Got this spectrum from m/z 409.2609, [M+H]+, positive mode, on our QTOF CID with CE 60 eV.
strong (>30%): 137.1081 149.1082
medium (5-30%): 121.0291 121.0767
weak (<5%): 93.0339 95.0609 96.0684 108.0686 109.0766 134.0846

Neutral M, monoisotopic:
408.2525
Looking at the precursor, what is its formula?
C24H33N4O2+
Write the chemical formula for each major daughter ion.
149.1082 C9H13N2+, 137.1081 C8H13N2+, 121.0767 C7H9N2+, 121.0291 C7H5O2+, 108.0686 C6H8N2+
What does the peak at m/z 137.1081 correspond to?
C8H13N2+
Mass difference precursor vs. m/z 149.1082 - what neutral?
C15H20N2O2
Molecular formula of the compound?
C24H32N4O2
Number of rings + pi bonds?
11
Detected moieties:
amide; tertiary amine; benzene ring; piperazine; imidazole
Write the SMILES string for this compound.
Cc1nc2n(c1CN1CCN(C(=O)c3ccc(OCC4CC4)cc3)CC1)CCCC2
